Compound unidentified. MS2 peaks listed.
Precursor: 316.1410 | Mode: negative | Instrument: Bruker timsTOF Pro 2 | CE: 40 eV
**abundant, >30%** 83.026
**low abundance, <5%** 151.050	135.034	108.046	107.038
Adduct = [M-H]-
Formula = C15H19N5O3
Smiles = Cc1nc(CN2CCN(C(=O)c3cncc(C)c3O)CC2)no1
